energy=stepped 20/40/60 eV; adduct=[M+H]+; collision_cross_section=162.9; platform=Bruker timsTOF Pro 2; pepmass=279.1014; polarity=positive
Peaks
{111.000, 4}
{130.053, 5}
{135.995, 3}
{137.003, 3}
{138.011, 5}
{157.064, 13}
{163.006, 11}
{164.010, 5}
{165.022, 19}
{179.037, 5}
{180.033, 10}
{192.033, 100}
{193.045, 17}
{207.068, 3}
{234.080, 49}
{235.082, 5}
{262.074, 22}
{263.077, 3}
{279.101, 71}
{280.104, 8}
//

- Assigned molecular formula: C13H15ClN4O
- SMILES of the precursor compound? CC(C)(CNc1ncnc2cc(Cl)ccc12)C(N)=O
